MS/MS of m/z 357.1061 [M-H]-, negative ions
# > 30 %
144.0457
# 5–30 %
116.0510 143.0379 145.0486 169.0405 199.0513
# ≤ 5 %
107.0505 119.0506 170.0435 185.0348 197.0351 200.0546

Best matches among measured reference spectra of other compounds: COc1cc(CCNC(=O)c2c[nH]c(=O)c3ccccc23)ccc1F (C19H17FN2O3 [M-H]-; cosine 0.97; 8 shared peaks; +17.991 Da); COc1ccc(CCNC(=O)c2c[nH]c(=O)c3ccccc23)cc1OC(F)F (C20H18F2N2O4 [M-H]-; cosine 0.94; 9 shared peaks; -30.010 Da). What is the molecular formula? C19H16F2N2O3. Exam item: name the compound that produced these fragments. N-{2-[2-(difluoromethoxy)phenyl]ethyl}-1-oxo-1,2-dihydroisoquinoline-4-carboxamide. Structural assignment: O=C(NCCc1ccccc1OC(F)F)c1c[nH]c(=O)c2ccccc12. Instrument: Bruker timsTOF Pro 2. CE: 60 eV. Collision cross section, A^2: 179.4.
